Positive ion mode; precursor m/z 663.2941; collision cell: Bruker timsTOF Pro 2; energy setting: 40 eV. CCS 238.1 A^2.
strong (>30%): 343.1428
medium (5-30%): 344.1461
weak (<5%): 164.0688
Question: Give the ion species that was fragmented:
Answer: [2M+Na]+
Question: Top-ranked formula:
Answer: C17H21FN2O3
Question: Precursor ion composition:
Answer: C34H42F2N4NaO6+
Question: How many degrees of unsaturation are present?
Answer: 8
Question: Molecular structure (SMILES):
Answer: CC(=O)N1CCCC(O)(C(=O)N2CCc3cc(F)ccc3C2)C1
Question: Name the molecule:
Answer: 1-[3-(6-fluoro-1,2,3,4-tetrahydroisoquinoline-2-carbonyl)-3-hydroxypiperidin-1-yl]ethan-1-one
